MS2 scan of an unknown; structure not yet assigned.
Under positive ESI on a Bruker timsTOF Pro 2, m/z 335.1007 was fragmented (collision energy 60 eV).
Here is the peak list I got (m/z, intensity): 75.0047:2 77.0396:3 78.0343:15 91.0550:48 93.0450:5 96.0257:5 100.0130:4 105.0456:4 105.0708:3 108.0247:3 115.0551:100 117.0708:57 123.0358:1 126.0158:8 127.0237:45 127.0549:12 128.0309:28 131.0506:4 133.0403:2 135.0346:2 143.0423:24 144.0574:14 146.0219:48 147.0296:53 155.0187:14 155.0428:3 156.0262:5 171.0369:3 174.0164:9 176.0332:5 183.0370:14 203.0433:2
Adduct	[M+H]+
Formula	C17H13F3N2O2
Groups	amide, benzene ring, pyridine, furan, trifluoromethyl
Smiles	O=C(NCCc1cc2ccccc2o1)c1ccc(C(F)(F)F)nc1
Name	N-[2-(1-benzofuran-2-yl)ethyl]-6-(trifluoromethyl)pyridine-3-carboxamide
